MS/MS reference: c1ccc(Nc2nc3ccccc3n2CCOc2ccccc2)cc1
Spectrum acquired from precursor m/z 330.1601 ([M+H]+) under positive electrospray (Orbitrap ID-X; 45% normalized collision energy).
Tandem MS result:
major [30-100%]: 133.063 [C7H7N3+] 209.095 [C13H11N3+] 330.160 [C21H20N3O+] | moderate [5-30%]: 105.070 [C8H9+] 121.065 [C8H9O+] 208.087 [C13H10N3+] 210.103 [C13H12N3+] 236.118 [C15H14N3+] | minor [0-5%]: 91.054 [C7H7+] 93.070 [C7H9+] 237.126
